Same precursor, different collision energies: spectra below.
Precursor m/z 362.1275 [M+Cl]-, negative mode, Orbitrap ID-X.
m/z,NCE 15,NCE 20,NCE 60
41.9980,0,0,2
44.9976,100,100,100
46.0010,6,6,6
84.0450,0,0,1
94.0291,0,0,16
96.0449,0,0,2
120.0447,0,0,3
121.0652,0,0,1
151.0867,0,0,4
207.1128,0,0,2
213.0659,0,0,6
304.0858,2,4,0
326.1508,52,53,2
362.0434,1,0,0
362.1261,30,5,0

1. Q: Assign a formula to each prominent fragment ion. 326.1508 C18H20N3O3-
2. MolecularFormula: C18H21N3O3
3. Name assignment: 1-[2-(MORPHOLIN-4-YL)ETHYL]-6-OXO-N-PHENYL-1,6-DIHYDROPYRIDINE-3-CARBOXAMIDE
4. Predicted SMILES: O=C(Nc1ccccc1)c1ccc(=O)n(CCN2CCOCC2)c1
